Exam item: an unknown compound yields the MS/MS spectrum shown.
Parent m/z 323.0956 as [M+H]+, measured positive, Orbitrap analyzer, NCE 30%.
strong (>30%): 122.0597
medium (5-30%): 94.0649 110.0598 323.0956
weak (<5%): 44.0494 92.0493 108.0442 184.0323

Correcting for [M+H]+, the parent compound comes out at 323.0956 - 1.0073 = 322.0883 Da.
Accurate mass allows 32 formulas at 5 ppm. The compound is C16H16ClFN2O2 (-0.3 ppm, 9 rings plus double bonds).
Product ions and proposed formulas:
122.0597 C7H8NO+, loss of C9H9ClFNO
110.0598 C6H8NO+, loss of C10H9ClFNO
94.0649 C6H8N+, loss of C10H9ClFNO2
44.0494 C2H6N+, loss of C14H11ClFNO2
Annotation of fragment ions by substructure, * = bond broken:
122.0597 *Cc1cccnc1OC
110.0598 *c1cccnc1OC
94.0649 *Cc1cccnc1*
Spectrum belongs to 2-(2-CHLORO-6-FLUOROPHENYL)-N-[(2-METHOXYPYRIDIN-3-YL)METHYL]-N-METHYLACETAMIDE (C16H16ClFN2O2); structure given as c1ccnc(OC)c1CN(C)C(=O)Cc1c(F)cccc1Cl.
